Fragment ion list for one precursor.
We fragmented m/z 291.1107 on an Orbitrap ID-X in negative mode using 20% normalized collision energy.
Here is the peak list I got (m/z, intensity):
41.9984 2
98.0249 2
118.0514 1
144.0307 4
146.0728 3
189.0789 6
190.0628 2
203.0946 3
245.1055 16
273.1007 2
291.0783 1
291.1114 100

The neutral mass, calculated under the [M-H]- assumption, is 291.1107 + 1.0073 = 292.1180 Da.
12 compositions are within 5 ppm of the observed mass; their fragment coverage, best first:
C13H16N4O4 +2.8 ppm, 100%
C13H24O3S2 +4.4 ppm, 65%
C10H20ClF3N2O2 +4.9 ppm, 48%
m/z 144.0307 fits C5H6NO4- from C13H16N4O4 but has no sub-formula in C13H24O3S2.
Final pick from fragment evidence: C13H16N4O4, at +2.8 ppm, RDBE 8.
Observed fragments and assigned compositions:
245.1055 C12H13N4O2-, loss of formic acid (or H2O + CO) (CH2O2)
203.0946 C10H11N4O-, loss of C3H4O3
189.0789 C9H9N4O-, loss of C4H6O3
144.0307 C5H6NO4-, loss of C8H9N3
Structural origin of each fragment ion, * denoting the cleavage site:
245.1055 *C(C)(O)CNC(=O)c1cnc2cc(C)nn2c1C
203.0946 *CNC(=O)c1cnc2cc(C)nn2c1C
189.0789 *NC(=O)c1cnc2cc(C)nn2c1C
144.0307 *C(=O)NCC(C)(O)C(=O)O
Compound: Cc1cc2ncc(C(=O)NCC(C)(O)C(=O)O)c(C)n2n1; Formula: C13H16N4O4
